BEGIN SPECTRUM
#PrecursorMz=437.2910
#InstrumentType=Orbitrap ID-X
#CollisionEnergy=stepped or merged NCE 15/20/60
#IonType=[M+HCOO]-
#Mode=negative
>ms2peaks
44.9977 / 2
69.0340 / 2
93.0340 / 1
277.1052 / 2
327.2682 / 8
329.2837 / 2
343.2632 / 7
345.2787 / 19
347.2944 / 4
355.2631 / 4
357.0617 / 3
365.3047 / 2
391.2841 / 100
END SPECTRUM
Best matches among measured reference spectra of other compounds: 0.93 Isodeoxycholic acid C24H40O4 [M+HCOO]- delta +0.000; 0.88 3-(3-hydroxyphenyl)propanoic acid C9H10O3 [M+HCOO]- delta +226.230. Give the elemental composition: C24H40O4. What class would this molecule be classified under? Lipids and lipid-like molecules > Steroids and steroid derivatives > Bile acids, alcohols and derivatives. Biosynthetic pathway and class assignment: Terpenoids / Steroids. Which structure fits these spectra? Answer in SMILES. CC(CCC(=O)O)C1CCC2C3CCC4CC(O)CCC4(C)C3CC(O)C12C. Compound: Deoxycholic acid. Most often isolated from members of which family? Hominidae.
